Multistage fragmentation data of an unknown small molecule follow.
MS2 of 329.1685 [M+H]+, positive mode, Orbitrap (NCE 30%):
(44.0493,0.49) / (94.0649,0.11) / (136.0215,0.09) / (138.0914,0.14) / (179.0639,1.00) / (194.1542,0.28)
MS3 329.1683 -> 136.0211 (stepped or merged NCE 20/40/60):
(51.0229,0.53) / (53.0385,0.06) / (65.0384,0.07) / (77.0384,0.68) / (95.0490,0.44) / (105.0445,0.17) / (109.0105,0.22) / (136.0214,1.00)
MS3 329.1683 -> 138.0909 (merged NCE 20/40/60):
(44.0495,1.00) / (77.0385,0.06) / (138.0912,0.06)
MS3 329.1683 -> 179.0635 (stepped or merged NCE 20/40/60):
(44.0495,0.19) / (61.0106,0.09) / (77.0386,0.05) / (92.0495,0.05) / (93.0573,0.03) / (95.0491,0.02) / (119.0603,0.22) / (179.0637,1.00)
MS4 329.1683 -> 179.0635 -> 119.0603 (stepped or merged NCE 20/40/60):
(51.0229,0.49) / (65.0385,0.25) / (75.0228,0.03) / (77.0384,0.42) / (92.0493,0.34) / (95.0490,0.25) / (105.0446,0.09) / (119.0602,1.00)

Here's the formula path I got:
C19H25N2OS+ -(C12H19NO)-> C7H6NS+
C19H25N2OS+ -(C11H13NS)-> C8H12NO+
C19H25N2OS+ -(C10H14O)-> C9H11N2S+ -(C2H4S)-> C7H7N2+
FORMULA: C19H24N2OS
SMILES: CC(C)(C)c1ccc(OCCNC(=S)Nc2ccccc2)cc1
